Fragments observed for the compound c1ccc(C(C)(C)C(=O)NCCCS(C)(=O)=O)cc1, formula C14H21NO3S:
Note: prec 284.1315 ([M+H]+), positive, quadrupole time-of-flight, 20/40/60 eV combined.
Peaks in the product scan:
dominant [30-100%]: 91.054 119.086. intermediate [5-30%]: 121.032 138.059 284.132. minor [0-5%]: 79.054.
